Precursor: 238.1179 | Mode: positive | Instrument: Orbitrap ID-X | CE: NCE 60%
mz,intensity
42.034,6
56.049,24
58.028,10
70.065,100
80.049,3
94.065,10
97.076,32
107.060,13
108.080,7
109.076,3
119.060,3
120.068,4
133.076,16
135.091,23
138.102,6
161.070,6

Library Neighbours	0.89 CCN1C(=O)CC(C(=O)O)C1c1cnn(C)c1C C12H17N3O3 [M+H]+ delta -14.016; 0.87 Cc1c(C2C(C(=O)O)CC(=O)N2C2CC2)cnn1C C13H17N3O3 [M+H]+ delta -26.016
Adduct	[M+H]+
Neutral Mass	237.1113
Formula	C11H15N3O3
Diagnostic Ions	70.065 = pyrrolinium (proline/pyrrolidine immonium)
Groups	carboxylic acid; lactam; pyrazole
Smiles	Cc1c(C2C(C(=O)O)CC(=O)N2C)cnn1C
